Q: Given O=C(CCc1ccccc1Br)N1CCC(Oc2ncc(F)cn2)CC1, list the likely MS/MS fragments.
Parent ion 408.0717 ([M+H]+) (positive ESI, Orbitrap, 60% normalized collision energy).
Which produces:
      Mass  abundance
=====================
    55.054        211
    56.049        287
    67.054         48
    82.065         26
    84.080        999
   104.062         89
   115.030        126
   168.965         35
   182.980        237
